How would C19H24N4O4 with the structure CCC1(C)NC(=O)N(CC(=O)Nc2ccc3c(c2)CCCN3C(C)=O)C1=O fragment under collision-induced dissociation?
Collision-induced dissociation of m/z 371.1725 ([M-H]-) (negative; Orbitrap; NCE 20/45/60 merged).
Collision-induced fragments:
strong (>30%): 371.1724
medium (5-30%): 41.9981 111.0197 138.0558 141.0667 155.0823 189.1034 244.1092 246.1250 272.1044
weak (<5%): 342.1344
